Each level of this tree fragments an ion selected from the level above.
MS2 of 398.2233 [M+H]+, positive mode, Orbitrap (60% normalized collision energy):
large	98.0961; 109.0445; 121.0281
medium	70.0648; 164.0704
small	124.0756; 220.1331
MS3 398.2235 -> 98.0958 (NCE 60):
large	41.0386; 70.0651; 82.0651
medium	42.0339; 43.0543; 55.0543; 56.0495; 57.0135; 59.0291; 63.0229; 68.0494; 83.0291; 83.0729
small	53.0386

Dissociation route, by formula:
C23H29FN3O2+ -(C17H17FN2O2)-> C6H12N+
Question: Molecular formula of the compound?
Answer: C23H28FN3O2
Question: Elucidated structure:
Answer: CC1(C(=O)NCc2ccc(F)cc2)CCCN(C(=O)NCCc2ccccc2)C1
Question: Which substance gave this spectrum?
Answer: N3-[(4-FLUOROPHENYL)METHYL]-3-METHYL-N1-(2-PHENYLETHYL)PIPERIDINE-1,3-DICARBOXAMIDE
